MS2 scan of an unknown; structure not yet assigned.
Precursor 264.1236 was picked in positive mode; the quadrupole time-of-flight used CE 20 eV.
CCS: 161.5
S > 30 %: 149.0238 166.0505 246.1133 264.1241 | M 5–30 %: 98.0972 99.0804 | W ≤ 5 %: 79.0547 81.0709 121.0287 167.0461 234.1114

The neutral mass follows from [M+H]+ as 264.1236 - 1.0073 = 263.1163 Da.
Against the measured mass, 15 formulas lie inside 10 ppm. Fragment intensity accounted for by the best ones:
C14H17NO4 +2.1 ppm, 93%
C12H19F2NOS +3.0 ppm, 93%
C7H14FN7O3 +8.0 ppm, 78%
C5H16F3N7S +8.8 ppm, 46%
Rather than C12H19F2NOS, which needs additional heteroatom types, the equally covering C14H17NO4 is selected (+2.1 ppm, RDBE 7).
Candidate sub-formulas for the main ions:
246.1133 C14H16NO3+, loss of water (H2O)
166.0505 C8H8NO3+, loss of C6H10O
149.0238 C8H5O3+, loss of C6H13NO
99.0804 C6H11O+, loss of C8H7NO3
98.0972 C6H12N+, loss of C8H6O4
81.0709 C6H9+, loss of C8H9NO4
Each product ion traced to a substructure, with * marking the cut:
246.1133 *C(=O)c1ccc(C(=O)NC2CCOC2(C)C)cc1
166.0505 *NC(=O)c1ccc(C(=O)O)cc1
149.0238 *C(=O)c1ccc(C(=O)O)cc1
99.0804 *C1CCOC1(C)C
Annotation: CC1(C)OCCC1NC(=O)c1ccc(C(=O)O)cc1, C14H17NO4
